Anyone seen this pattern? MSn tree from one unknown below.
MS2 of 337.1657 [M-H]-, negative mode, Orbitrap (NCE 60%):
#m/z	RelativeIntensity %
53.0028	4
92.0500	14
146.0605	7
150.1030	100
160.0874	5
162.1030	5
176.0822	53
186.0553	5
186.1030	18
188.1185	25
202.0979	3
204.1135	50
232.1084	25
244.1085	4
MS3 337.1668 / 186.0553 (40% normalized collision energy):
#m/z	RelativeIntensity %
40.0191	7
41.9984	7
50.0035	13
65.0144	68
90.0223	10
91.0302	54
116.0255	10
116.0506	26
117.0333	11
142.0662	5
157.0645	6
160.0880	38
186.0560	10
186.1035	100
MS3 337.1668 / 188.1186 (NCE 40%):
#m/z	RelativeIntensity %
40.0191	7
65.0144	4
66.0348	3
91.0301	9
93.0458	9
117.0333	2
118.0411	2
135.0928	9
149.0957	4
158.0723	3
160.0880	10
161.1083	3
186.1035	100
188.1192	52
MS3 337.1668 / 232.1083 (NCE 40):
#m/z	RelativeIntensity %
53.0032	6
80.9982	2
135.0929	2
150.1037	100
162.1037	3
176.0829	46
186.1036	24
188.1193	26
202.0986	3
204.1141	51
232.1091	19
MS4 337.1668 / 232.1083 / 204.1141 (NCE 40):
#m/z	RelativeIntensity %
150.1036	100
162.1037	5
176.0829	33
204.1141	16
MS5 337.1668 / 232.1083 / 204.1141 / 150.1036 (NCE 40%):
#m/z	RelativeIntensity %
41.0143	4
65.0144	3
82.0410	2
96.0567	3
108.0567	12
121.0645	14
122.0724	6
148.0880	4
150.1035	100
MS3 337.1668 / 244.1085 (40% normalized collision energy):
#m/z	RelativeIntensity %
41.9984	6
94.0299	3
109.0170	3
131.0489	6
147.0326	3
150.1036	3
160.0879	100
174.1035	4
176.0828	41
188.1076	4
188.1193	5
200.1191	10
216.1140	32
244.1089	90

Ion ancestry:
C19H21N4O2-, minus C8H13N3 gives C11H8NO2-
C19H21N4O2-, minus C8H7NO2 gives C11H14N3-
C19H21N4O2-, minus C7H7N gives C12H14N3O2-, minus CO gives C11H14N3O-, minus C3H2O gives C8H12N3-
C19H21N4O2-, minus C6H7N gives C13H14N3O2-
FORMULA: C19H22N4O2
SMILES: c1ccc(N2CC(C(=O)Nc3cc(C4CCCC4)[nH]n3)CC2=O)cc1
